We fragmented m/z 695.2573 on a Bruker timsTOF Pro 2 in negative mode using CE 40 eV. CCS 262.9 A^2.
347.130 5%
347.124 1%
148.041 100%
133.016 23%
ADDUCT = [2M-H]-
NEUTRAL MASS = 348.1321
FORMULA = C17H20N2O6
FRAGMENTS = 148.041 C8H6NO2-
SMILES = c1cc(OCC(=O)N(CC(=O)O)C2CCOCC2)c(OC)cc1C#N
NAME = 2-[2-(4-cyano-2-methoxyphenoxy)-N-(oxan-4-yl)acetamido]acetic acid
